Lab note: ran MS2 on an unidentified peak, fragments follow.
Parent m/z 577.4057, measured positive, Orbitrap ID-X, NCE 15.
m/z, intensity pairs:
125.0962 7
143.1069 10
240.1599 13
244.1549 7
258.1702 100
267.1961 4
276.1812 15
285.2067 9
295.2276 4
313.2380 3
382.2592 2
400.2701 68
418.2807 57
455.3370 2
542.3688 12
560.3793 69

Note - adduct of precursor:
[M+NH4]+
What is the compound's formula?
C29H53NO9
Substructure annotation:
carboxylic acid; ester; amide; alcohol
Annotated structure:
CC(C)CCCCC(CC(=O)NC(CO)C(=O)O)OC(=O)CC(CCC(C)C)OC(=O)CC(O)CCC(C)C
Which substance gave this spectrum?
3-hydroxy-2-[3-[3-(3-hydroxy-6-methylheptanoyl)oxy-6-methylheptanoyl]oxy-8-methylnonanoyl]amino]propanoic acid
